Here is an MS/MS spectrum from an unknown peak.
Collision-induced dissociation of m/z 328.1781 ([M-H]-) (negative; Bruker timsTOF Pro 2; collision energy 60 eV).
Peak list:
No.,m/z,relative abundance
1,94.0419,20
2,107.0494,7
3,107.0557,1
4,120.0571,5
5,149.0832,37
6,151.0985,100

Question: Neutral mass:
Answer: 329.1852
Question: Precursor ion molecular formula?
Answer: C17H22N5O2-
Question: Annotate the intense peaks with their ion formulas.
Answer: 151.0985 C7H11N4-, 149.0832 C7H9N4-, 120.0571 C6H6N3-, 107.0494 C7H7O-, 94.0419 C4H4N3-
Question: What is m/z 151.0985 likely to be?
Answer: C7H11N4-
Question: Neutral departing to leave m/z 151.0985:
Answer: C10H11NO2
Question: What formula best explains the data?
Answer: C17H23N5O2
Question: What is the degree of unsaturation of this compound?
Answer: 9
Question: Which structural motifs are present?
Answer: urea; benzene ring; piperidine
Question: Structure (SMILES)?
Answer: CCOc1ccccc1CNC(=O)N1CCC(c2nnc[nH]2)CC1
Question: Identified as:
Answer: N-[(2-ethoxyphenyl)methyl]-4-(4H-1,2,4-triazol-3-yl)piperidine-1-carboxamide
